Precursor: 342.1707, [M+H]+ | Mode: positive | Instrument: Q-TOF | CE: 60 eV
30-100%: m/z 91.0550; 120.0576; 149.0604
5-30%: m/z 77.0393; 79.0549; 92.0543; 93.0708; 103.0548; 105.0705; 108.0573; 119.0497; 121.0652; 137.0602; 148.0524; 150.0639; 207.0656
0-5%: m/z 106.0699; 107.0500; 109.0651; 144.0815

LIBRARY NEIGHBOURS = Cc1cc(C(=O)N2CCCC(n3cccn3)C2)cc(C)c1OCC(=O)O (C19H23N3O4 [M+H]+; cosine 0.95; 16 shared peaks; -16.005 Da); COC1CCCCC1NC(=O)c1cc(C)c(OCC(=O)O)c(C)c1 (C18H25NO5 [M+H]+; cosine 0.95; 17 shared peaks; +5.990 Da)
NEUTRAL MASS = 341.1627
FORMULA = C20H23NO4
PRECURSOR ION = C20H24NO4+
FRAGMENTS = 149.0604 C9H9O2+, 120.0576 C8H8O+, 91.0550 C7H7+
GROUPS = carboxylic acid, amide, benzene ring
SMILES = Cc1cc(C(=O)Nc2ccccc2C(C)C)cc(C)c1OCC(=O)O
